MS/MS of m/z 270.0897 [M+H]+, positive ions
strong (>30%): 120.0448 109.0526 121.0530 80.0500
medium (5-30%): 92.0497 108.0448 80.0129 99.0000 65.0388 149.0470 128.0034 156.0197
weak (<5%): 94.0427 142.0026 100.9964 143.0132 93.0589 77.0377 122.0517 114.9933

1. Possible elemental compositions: C13H16ClNO3 (+2.1 ppm), C8H17Cl2N5O (+5.2 ppm), C11H12F5NO (-5.5 ppm), C7H17ClN5O2P (+5.9 ppm), C6H10F3N7O2 (-8.9 ppm); 25 CHNOPSFCl formulas within 10 ppm
2. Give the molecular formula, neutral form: C13H16ClNO3
3. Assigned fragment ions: 121.0530 C7H7NO+; 120.0448 C7H6NO+; 92.0497 C6H6N+
4. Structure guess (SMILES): O=C(CO)Nc1ccc(OC2CCCC2)c(Cl)c1
5. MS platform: Bruker timsTOF Pro 2
6. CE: 60 eV
7. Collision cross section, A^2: 168.1
